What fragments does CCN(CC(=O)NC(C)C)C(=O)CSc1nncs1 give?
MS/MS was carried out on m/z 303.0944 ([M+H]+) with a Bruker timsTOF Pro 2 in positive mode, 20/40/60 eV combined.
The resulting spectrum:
**+++ over 30%** 158.9687
**++ 5 to 30%** 244.0219 216.0267 185.1291 145.1336 130.9738 126.0552
**+ up to 5%** 144.9880 143.0841 114.0555 102.0367
